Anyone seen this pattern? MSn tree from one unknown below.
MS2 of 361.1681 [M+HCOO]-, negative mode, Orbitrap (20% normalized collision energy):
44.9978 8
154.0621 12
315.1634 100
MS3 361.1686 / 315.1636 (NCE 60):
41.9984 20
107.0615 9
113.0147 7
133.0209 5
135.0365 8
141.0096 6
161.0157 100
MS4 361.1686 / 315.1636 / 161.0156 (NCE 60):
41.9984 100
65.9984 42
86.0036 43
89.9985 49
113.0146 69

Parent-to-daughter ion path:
C18H22FN4O3-, minus CH2O2 gives C17H20FN4O-, minus C9H18N2 gives C8H2FN2O-
Q: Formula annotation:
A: C17H21FN4O
Q: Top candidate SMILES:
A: N#Cc1cc(NC(=O)N2CCC(CN3CCCC3)C2)ccc1F
